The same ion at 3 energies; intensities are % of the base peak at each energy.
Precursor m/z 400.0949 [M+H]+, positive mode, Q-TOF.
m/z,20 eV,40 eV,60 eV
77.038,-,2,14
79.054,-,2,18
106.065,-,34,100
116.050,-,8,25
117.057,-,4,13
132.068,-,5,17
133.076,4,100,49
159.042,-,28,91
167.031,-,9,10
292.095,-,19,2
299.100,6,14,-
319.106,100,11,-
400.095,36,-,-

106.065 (C7H8N+) becomes the base peak at high energy, while 319.106 (C17H14F3N2O+) holds that role at low energy.
{"fragments": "319.106 C17H14F3N2O+; 292.095 C16H13F3NO+; 159.042 C8H6F3+; 133.076 C8H9N2+; 132.068 C8H8N2+; 117.057 C8H7N+; 116.050 C8H6N+; 106.065 C7H8N+", "formula": "C17H16F3N3O3S", "name": "N-(1-sulfamoyl-2,3-dihydro-1H-indol-6-yl)-2-[3-(trifluoromethyl)phenyl]acetamide", "smiles": "O=C(Cc1cccc(C(F)(F)F)c1)Nc1ccc2c(c1)N(S(N)(=O)=O)CC2"}
